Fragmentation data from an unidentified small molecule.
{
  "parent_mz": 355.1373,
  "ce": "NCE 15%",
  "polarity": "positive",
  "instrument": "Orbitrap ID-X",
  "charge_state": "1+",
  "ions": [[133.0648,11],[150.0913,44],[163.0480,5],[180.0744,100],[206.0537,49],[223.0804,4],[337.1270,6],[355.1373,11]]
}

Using [M+H]+, the arithmetic 355.1373 - 1.0073 gives 354.1300 Da for M.
Elemental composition C16H17F3N4O2 (-1.0 ppm, RDBE 9), picked from 43 formulas within 5 ppm.
Consistent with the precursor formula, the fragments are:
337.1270 C16H16F3N4O+, loss of water (H2O)
206.0537 C7H7F3N3O+, loss of C9H11NO
180.0744 C6H9F3N3+, loss of C10H9NO2
150.0913 C9H12NO+, loss of C7H6F3N3O
133.0648 C9H9O+, loss of C7H9F3N4O
Product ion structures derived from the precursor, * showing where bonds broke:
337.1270 *C1Cc2ccccc2C1NC(=O)NCc1nccn1CC(F)(F)F
206.0537 *C(=O)NCc1nccn1CC(F)(F)F
180.0744 *NCc1nccn1CC(F)(F)F
150.0913 *NC1c2ccccc2CC1O
This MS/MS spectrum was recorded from O=C(NCc1nccn1CC(F)(F)F)NC1c2ccccc2CC1O, which has the formula C16H17F3N4O2.
